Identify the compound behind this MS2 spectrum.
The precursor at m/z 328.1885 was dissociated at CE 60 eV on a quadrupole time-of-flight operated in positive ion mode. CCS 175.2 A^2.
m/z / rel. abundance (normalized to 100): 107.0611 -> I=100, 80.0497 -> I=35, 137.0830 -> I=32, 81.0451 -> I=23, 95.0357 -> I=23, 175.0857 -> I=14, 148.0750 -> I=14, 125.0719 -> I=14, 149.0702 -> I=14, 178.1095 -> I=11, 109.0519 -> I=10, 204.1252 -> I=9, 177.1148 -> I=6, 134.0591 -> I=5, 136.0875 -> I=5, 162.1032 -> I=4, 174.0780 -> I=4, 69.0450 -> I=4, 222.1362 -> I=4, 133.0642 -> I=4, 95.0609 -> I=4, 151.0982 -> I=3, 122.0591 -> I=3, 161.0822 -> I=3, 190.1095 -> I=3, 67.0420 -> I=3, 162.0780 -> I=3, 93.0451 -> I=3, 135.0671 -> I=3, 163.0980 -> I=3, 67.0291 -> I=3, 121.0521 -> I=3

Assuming [M+H]+, subtracting the adduct gives 328.1885 - 1.0073 = 327.1812 Da for the neutral.
formula_candidates=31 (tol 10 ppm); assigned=C16H21N7O; error=+1.4 ppm; rdbe=10
Fragment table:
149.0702 C8H9N2O+, loss of C8H13N5
125.0719 C6H9N2O+, loss of C10H13N5
107.0611 C6H7N2+, loss of C10H15N5O
81.0451 C4H5N2+, loss of C12H17N5O
80.0497 C5H6N+, loss of C11H16N6O
Confirmed: CCCc1cc(N2CCOC(Cn3cccn3)C2)n2ncnc2n1 (C16H21N7O).
